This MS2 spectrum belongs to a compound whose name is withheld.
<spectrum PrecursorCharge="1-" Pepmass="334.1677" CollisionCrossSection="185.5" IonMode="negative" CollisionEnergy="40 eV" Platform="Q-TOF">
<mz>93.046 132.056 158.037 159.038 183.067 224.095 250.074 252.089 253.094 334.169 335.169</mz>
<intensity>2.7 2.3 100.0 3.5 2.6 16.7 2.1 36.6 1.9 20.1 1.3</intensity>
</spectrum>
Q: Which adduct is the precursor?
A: [M-H]-
Q: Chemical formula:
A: C19H21N5O
Q: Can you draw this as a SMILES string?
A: Cc1nccc(C(=O)Nc2nc3ccccc3n2C2CCCCC2)n1
Q: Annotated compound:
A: N-(1-cyclohexyl-1H-1,3-benzodiazol-2-yl)-2-methylpyrimidine-4-carboxamide
